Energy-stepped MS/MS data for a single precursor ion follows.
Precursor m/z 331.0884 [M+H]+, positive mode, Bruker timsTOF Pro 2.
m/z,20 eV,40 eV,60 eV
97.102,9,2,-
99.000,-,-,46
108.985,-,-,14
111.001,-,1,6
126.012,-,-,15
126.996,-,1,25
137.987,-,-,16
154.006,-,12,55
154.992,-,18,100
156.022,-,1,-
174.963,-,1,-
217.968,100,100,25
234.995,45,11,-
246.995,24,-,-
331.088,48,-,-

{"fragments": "246.995 C8H8ClN2O3S+, 234.995 C7H8ClN2O3S+, 217.968 C7H5ClNO3S+, 154.006 C7H5ClNO+, 137.987 C7H3ClO+, 126.012 C6H5ClN+", "formula": "C14H19ClN2O3S", "smiles": "CC(C)C1(CNC(=O)c2ccc(S(N)(=O)=O)cc2Cl)CC1"}
